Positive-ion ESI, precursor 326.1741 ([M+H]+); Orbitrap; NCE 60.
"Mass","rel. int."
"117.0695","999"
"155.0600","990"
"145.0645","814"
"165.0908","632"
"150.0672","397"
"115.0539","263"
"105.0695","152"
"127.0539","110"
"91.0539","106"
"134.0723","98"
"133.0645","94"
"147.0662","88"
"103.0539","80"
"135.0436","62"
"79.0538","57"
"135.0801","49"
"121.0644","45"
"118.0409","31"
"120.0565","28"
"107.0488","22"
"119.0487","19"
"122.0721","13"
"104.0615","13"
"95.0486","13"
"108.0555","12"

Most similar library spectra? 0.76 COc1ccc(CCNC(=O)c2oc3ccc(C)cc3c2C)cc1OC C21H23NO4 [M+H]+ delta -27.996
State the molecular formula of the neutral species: C20H23NO3
Which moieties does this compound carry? amide; methoxy; benzene ring
What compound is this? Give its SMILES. COc1ccc(CCNC(=O)C2CC2c2ccccc2)cc1OC
